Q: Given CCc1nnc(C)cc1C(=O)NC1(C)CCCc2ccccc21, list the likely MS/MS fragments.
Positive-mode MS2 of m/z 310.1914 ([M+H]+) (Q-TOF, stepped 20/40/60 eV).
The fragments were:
77.0384:6[C6H5+] 91.0544:4[C7H7+] 108.0684:9[C6H8N2+] 121.0763:9[C7H9N2+] 123.0897:6 145.1015:5[C11H13+] 149.0714:34[C8H9N2O+] 166.0980:100[C8H12N3O+] 310.1920:18[C19H24N3O+]
Collision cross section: 178.9
